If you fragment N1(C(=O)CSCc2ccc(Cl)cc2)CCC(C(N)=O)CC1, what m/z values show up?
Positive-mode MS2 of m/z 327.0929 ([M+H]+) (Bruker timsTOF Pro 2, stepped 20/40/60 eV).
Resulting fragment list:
- TALL, 30-100%: 125.016 [C7H6Cl+]
- MEDIUM, 5-30%: 89.039 [C7H5+],112.076 [C6H10NO+],129.103 [C6H13N2O+],327.093 [C15H20ClN2O2S+]
- SHORT, 0-5%: 84.081 [C5H10N+],99.000,310.067 [C15H17ClNO2S+]
CCS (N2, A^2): 167.9
